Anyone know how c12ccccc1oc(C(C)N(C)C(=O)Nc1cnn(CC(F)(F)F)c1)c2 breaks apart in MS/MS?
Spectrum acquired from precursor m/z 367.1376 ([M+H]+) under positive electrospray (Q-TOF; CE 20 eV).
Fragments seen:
minor:
192.039 [C6H5F3N3O+]
moderate:
223.081 [C7H10F3N4O+],249.096 [C9H12F3N4O+],367.138 [C17H18F3N4O2+]
major:
145.065
CCS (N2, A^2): 183.4
